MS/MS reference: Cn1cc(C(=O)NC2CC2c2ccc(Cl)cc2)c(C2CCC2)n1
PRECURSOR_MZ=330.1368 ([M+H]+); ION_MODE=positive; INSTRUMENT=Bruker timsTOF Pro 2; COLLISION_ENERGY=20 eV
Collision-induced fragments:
up to 5% at m/z 135.0555,135.0922.
5 to 30% at m/z 151.0314,302.1050.
over 30% at m/z 163.0869,330.1374.
CCS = 183.9
